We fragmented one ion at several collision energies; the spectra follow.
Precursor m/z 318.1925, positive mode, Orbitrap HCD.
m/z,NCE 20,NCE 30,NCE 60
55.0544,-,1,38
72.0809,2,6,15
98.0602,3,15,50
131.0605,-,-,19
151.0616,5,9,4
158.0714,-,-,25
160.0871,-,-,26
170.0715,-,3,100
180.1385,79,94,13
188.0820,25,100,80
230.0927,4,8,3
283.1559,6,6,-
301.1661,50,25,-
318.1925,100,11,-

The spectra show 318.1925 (C16H24N5O2+) as the strongest signal at low energy, with 170.0715 (C10H8N3+) taking its place at high energy.
Question: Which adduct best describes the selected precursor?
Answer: [M+H]+
Question: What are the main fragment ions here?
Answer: 301.1661 C16H21N4O2+, 188.0820 C10H10N3O+, 180.1385 C11H18NO+, 170.0715 C10H8N3+, 160.0871 C9H10N3+, 158.0714 C9H8N3+, 131.0605 C8H7N2+, 98.0602 C5H8NO+
Question: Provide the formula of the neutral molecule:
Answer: C16H23N5O2
Question: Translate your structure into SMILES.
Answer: NC(=O)c1nccnc1N1CCC(CC(=O)N2CCCC2)CC1
